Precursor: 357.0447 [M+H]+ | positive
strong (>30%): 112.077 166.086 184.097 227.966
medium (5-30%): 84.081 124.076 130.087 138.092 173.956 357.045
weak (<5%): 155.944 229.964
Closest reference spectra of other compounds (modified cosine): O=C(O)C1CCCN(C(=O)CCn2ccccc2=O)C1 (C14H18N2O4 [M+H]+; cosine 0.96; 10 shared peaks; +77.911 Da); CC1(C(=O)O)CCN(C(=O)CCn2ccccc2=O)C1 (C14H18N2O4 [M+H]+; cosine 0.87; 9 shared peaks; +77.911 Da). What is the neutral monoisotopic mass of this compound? 356.0372. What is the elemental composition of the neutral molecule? C14H17BrN2O4. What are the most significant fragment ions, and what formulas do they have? 227.966 C8H7BrNO2+; 184.097 C9H14NO3+; 166.086 C9H12NO2+. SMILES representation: O=C(O)C1CCCN(C(=O)CCn2cc(Br)ccc2=O)C1. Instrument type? Bruker timsTOF Pro 2. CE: 20/40/60 eV combined. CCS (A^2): 168.9.
